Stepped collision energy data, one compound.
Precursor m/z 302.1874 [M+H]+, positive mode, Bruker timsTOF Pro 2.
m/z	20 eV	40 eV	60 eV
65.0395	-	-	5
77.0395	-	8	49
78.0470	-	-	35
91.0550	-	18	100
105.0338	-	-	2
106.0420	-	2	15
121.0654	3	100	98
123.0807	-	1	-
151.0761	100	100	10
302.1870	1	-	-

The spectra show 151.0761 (C9H11O2+) as the strongest signal at low energy, with 91.0550 (C7H7+) taking its place at high energy.
1. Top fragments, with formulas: 151.0761 C9H11O2+; 121.0654 C8H9O+; 91.0550 C7H7+; 78.0470 C6H6+; 77.0395 C6H5+
2. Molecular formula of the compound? C17H23N3O2
3. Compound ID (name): 4-{1-[(2,4-dimethoxyphenyl)methyl]pyrrolidin-2-yl}-1-methyl-1H-pyrazole
4. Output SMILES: COc1ccc(CN2CCCC2c2cnn(C)c2)c(OC)c1
